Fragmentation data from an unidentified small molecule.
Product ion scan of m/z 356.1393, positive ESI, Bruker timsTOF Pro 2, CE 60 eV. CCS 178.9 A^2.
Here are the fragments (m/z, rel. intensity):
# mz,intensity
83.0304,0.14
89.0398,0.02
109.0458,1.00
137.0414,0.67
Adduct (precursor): [M+H]+. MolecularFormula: C17H17F4N3O. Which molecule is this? 1-(4-fluoro-3-methylbenzoyl)-3-[5-(trifluoromethyl)-1H-imidazol-2-yl]piperidine. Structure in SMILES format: Cc1cc(C(=O)N2CCCC(c3ncc(C(F)(F)F)[nH]3)C2)ccc1F.
